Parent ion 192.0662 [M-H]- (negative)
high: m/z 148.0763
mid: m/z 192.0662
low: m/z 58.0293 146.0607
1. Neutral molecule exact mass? 193.0739
2. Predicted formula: C10H11NO3
3. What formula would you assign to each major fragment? 148.0763 C9H10NO-
4. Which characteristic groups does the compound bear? carboxylic acid; amide; benzene ring
5. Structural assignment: CC(=O)NCc1ccc(C(=O)O)cc1
6. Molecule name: 4-(acetamidomethyl)benzoic acid
7. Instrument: Orbitrap ID-X
8. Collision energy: NCE 20
